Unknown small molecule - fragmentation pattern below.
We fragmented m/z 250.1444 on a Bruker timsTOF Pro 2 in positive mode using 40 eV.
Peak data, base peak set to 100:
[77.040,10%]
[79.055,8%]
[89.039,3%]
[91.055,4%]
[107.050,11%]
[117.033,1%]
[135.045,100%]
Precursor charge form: [M+H]+. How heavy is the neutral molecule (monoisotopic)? 249.1365. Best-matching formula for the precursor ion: C14H20NO3+. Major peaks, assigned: 135.045 C8H7O2+; 107.050 C7H7O+; 91.055 C7H7+; 79.055 C6H7+; 77.040 C6H5+. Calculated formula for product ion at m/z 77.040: C6H5+. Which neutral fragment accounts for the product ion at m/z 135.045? C6H13NO. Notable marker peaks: 91.055 = benzyl/tropylium, 77.040 = phenyl. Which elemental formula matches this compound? C14H19NO3. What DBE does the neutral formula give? 6. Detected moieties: carboxylic acid, tertiary amine, benzene ring. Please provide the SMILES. CC1CN(Cc2cccc(C(=O)O)c2)CCCO1.
